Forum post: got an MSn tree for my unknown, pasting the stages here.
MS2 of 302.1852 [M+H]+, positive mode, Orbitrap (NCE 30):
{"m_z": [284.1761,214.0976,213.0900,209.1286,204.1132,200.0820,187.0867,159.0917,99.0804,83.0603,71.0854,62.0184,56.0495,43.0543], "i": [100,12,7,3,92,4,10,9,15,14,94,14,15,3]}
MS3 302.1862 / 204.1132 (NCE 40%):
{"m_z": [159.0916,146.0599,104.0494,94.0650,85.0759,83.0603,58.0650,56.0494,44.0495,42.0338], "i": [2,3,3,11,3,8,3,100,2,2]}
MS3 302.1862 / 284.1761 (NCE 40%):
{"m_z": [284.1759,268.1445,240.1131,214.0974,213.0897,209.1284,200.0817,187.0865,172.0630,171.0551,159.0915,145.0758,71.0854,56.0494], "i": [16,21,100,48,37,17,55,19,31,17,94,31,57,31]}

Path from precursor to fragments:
C17H24N3O2+, minus C6H10O gives C11H14N3O+
C17H24N3O2+, minus H2O gives C17H22N3O+
1. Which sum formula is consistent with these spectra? C17H23N3O2
2. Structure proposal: c1cccc(-n2c(=O)c(NC(=O)C(C)CCC)c(C)n2C)c1
